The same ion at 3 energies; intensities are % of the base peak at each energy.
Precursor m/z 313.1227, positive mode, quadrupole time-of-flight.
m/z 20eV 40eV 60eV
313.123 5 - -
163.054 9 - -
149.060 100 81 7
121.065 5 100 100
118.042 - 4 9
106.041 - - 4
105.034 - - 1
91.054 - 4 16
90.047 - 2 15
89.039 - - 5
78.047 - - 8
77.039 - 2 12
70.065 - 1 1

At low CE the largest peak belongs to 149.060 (C9H9O2+); by high CE, 121.065 (C8H9O+) is largest.
Question: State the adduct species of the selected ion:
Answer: [M+H]+
Question: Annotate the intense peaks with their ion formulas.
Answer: 149.060 C9H9O2+; 121.065 C8H9O+; 91.054 C7H7+; 90.047 C7H6+; 77.039 C6H5+
Question: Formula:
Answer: C14H20N2O4S
Question: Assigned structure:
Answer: COC(=O)c1ccc(CN(C)S(=O)(=O)N2CCCC2)cc1
Question: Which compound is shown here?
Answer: methyl 4-{[methyl(pyrrolidine-1-sulfonyl)amino]methyl}benzoate
